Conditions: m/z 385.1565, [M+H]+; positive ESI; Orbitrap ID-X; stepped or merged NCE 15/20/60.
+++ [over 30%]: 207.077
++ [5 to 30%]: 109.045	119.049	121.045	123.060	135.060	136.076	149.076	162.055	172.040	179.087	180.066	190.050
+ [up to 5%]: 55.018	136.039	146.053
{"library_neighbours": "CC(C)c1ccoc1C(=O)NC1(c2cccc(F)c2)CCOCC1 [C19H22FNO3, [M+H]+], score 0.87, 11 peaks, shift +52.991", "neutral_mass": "384.1485", "formula": "C21H21FN2O4", "fragments": "207.077 C10H11N2O3+, 190.050 C10H8NO3+, 179.087 C11H12FO+, 162.055 C9H8NO2+, 109.045 C7H6F+", "diagnostic_ions": "109.045 = fluorobenzyl", "smiles": "CC1Oc2c(cccc2C(=O)NC2(c3ccc(F)cc3)CCOCC2)NC1=O"}
